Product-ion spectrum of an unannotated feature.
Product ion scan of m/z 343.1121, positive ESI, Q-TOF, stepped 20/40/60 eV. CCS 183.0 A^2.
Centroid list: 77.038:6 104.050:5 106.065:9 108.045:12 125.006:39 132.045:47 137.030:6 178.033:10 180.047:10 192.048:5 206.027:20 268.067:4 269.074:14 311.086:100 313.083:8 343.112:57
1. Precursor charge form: [M+H]+
2. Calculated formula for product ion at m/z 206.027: C10H8NO2S+
3. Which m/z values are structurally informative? 77.038 = phenyl
4. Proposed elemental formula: C18H18N2O3S
5. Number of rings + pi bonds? 11
6. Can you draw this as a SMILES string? COCc1ccccc1NC(=O)c1sc(-c2ccc(C)o2)nc1C
7. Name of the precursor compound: N-[2-(methoxymethyl)phenyl]-4-methyl-2-(5-methylfuran-2-yl)-1,3-thiazole-5-carboxamide
